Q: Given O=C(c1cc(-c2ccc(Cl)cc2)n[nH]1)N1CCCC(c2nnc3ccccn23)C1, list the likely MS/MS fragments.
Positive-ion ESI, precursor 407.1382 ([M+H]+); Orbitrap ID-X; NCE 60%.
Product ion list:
SHORT [below 5%]: m/z 70.065 [C4H8N+] / 84.081 [C5H10N+] / 93.045 / 94.052 / 132.056 [C7H6N3+] / 149.015 / 172.087 [C10H10N3+] / 177.021 [C9H6ClN2+]
MEDIUM [5-30%]: m/z 134.071 [C7H8N3+] / 146.071 [C8H8N3+] / 150.010 / 186.103 [C11H12N3+] / 205.017 [C10H6ClN2O+]
TALL [above 30% of base peak]: m/z 174.103 [C10H12N3+] / 203.129 [C11H15N4+] / 223.027
